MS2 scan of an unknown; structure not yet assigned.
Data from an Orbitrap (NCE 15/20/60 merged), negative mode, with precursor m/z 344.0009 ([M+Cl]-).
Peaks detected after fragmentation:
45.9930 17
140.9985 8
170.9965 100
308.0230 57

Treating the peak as [M+Cl]- leaves a neutral of 344.0009 - 34.9694 = 309.0315 Da.
Mass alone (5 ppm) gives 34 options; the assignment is C13H9ClFN3O3, error -0.5 ppm, RDBE 10.
Fragment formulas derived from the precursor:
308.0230 C13H8ClFN3O3-, loss of hydrogen chloride (ClH)
170.9965 C6H4ClN2O2-, loss of C7H5ClFNO
45.9930 NO2-, loss of C13H9Cl2FN2O
We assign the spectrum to DTHIB, formula C13H9ClFN3O3, SMILES O=C(Nc1ccc(F)cc1)Nc1ccc(Cl)c([N+](=O)[O-])c1.
